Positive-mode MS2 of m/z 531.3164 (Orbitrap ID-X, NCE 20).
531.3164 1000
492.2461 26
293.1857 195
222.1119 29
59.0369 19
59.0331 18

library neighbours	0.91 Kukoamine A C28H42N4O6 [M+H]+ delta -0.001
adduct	[M+H]+
formula	C28H42N4O6
np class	Alkaloids / Ornithine alkaloids
smiles	NCCCN(CCCCNCCCNC(=O)CCc1ccc(O)c(O)c1)C(=O)CCc1ccc(O)c(O)c1
name	Kukoamine B
main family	Solanaceae
